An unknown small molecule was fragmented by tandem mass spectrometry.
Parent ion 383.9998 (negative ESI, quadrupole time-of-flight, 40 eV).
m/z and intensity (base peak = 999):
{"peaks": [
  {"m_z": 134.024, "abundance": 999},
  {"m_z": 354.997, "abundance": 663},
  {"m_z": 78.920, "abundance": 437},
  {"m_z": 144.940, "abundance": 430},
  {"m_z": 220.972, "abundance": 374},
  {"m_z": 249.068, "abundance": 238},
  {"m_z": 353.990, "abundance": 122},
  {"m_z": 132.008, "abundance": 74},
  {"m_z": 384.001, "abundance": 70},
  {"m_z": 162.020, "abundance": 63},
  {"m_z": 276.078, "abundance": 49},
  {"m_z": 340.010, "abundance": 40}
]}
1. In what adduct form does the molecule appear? [M-H]-
2. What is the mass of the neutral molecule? 385.0062
3. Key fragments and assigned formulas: 354.997 C16H10BrN3O2-, 353.990 C16H9BrN3O2-, 220.972 C9H6BrN2-, 162.020 C8H4NO3-, 144.940 C3H2BrN2-, 134.024 C7H4NO2-, 132.008 C7H2NO2-, 78.920 Br-
4. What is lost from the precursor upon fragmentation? CH2O (formaldehyde) to 353.990
5. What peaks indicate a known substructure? 78.920 = bromide
6. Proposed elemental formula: C17H12BrN3O3
7. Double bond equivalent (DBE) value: 13
8. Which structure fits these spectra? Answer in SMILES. c1(-n2cc(Br)cn2)cccc(C(=O)Nc2ccc3c(c2)OCO3)c1
9. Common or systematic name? N-(1,3-dioxaindan-5-yl)-3-(4-bromo-1H-pyrazol-1-yl)benzamide
